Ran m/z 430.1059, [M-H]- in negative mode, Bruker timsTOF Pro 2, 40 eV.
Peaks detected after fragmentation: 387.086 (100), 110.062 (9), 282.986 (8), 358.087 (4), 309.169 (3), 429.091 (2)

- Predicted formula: C19H16F3N7S
- Translate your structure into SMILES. Cc1ccccc1-c1nnc(SCc2nnnn2-c2ccc(C(F)(F)F)cc2)n1C
